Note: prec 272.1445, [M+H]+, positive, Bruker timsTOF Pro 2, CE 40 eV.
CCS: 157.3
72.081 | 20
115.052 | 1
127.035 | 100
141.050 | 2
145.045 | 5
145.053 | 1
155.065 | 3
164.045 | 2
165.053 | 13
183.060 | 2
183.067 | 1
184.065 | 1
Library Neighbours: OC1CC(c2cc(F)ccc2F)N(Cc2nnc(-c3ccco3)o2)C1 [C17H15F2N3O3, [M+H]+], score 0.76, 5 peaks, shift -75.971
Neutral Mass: 271.1384
Candidate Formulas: C17H18FNO (-0.1 ppm), C14H19F2NO2 (-4.3 ppm), C11H20F3NO3 (-8.5 ppm); 17 CHNOPSFCl formulas within 10 ppm
Formula: C14H19F2NO2
Precursor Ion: C14H20F2NO2+
Smiles: CC(C)(O)CNC(=O)CCCc1ccc(F)c(F)c1
